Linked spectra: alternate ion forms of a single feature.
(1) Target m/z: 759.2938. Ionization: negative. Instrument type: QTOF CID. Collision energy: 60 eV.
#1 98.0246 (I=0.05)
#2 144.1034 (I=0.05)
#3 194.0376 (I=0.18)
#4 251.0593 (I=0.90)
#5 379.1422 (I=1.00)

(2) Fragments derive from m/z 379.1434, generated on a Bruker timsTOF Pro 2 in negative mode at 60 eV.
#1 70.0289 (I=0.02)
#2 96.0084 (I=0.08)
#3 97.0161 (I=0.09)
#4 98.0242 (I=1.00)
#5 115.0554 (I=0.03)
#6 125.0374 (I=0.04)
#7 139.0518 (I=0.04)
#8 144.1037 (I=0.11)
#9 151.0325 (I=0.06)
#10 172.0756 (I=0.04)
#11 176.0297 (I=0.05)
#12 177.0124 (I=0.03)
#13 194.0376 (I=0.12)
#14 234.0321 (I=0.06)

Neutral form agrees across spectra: 380.1505 from 759.2938 as [2M-H]-, 380.1507 from 379.1434 as [M-H]-.
{"formula": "C19H25ClN2O4", "fragments": "from the [M-H]- precursor, 234.0321 C12H9ClNO2-, 194.0376 C10H9ClNO-, 144.1037 C7H14NO2-, 98.0242 C4H4NO2-, 96.0084 C4H2NO2-", "smiles": "CCC(CC)(CNC(=O)C1CC(=O)N(C)C1c1cccc(Cl)c1)C(=O)O"}
